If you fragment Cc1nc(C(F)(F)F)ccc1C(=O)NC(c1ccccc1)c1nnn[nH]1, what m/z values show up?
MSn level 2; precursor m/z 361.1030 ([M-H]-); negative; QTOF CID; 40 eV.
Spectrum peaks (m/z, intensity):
116.0514 [4];
119.0498 [4];
160.0381 [100];
172.0378 [4];
184.0390 [4];
185.0323 [2];
190.0691 [2];
203.0433 [97];
213.0288 [3];
260.0700 [4]
